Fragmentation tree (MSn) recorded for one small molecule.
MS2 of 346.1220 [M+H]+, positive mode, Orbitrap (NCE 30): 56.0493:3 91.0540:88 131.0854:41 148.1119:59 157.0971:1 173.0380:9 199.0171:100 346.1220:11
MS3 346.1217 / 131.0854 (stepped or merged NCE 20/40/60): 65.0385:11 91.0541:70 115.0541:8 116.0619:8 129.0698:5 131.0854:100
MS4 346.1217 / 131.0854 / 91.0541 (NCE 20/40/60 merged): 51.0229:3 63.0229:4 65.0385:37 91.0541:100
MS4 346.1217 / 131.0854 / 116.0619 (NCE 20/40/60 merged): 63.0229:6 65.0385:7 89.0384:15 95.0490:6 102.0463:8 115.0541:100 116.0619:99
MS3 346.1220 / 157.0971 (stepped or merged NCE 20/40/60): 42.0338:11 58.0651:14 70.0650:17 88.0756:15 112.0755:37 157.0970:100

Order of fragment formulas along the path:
C17H20N3O3S+, minus C7H9N3O3S gives C10H11+, minus C3H4 gives C7H7+
C17H20N3O3S+, minus C7H9N3O3S gives C10H11+, minus CH3 gives C9H8+
1. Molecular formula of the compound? C17H19N3O3S
2. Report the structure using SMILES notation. CC1(c2ccccc2)CN(C(=O)Nc2ccc(S(C)(=O)=O)cn2)C1
